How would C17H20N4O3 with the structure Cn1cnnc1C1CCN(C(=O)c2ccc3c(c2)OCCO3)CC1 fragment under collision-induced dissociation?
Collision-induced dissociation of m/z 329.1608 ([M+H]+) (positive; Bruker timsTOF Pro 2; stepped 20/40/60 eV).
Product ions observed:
Low, below 5%: 79.054 [C6H7+] | Mid, 5-30%: 107.013 [C6H3O2+],135.045 [C8H7O2+],329.162 [C17H21N4O3+] | High, above 30% of base peak: 163.039 [C9H7O3+]
Ion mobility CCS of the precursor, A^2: 178.8
